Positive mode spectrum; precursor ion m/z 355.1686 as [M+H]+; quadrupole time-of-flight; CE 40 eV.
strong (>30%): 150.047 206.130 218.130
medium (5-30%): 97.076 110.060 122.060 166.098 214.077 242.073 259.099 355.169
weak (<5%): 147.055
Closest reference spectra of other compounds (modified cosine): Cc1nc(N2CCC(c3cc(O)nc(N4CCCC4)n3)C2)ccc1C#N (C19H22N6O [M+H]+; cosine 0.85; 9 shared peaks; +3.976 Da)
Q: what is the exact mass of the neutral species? 354.1604
Q: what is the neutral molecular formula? C18H19FN6O
Q: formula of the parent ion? C18H20FN6O+
Proposed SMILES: N#Cc1cnc(N2CCC(c3cc(O)nc(N4CCCC4)n3)C2)c(F)c1
